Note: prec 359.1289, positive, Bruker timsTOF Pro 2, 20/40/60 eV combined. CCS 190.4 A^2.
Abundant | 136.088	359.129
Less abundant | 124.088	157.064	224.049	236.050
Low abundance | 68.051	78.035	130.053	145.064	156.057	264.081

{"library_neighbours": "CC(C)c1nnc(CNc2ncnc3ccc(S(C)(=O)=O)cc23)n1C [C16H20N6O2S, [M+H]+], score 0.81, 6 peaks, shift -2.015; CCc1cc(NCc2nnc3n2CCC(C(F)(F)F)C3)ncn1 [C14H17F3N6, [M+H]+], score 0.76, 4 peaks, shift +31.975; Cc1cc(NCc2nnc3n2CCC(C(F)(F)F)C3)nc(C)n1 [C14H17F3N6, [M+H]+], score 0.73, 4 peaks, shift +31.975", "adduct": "[M+H]+", "candidate_formulas": "C16H18N6O2S (+1.2 ppm), C13H22ClF3N4S (+2.9 ppm), C14H21F3O7 (-6.5 ppm); 98 CHNOPSFCl formulas within 10 ppm", "formula": "C16H18N6O2S", "precursor_ion": "C16H19N6O2S+", "smiles": "Cc1nnc(CNc2ncnc3ccc(S(C)(=O)=O)cc23)n1C1CC1", "name": "N-[(4-cyclopropyl-5-methyl-4H-1,2,4-triazol-3-yl)methyl]-6-methanesulfonylquinazolin-4-amine"}
